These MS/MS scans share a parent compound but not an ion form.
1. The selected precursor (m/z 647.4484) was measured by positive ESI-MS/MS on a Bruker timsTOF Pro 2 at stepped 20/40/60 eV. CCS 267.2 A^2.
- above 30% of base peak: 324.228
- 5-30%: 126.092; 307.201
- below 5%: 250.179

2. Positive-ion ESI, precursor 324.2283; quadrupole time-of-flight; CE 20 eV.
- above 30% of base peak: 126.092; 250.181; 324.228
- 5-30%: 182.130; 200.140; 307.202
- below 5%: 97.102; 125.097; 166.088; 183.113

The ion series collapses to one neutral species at 323.2206 from 647.4484 as [2M+H]+; 323.2210 from 324.2283 as [M+H]+.
1. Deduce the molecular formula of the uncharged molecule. C17H29N3O3
2. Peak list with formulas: from the [2M+H]+ precursor, 324.228 C17H30N3O3+, 307.201 C17H27N2O3+, 126.092 C7H12NO+
3. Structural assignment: NC(=O)CNC(=O)C1CCC(NC(=O)CC2CCCCC2)CC1
